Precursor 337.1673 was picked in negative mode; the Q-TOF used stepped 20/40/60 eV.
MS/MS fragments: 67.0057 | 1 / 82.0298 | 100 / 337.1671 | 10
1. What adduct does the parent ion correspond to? [M-H]-
2. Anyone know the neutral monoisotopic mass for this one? 338.1743
3. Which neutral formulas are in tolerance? C19H22N4O2 (+0.9 ppm), C14H25F3N4S (-1.9 ppm), C9H23FN10OS (-4.5 ppm), C18H26O6 (+4.8 ppm); 39 CHNOPSFCl formulas within 10 ppm
4. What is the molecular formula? C19H22N4O2
5. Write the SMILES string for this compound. CC(C)(C)c1nn(-c2ccccc2)c(NC(=O)c2cc(C)on2)c1C
6. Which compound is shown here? N-(3-tert-butyl-4-methyl-1-phenyl-1H-pyrazol-5-yl)-5-methyl-1,2-oxazole-3-carboxamide
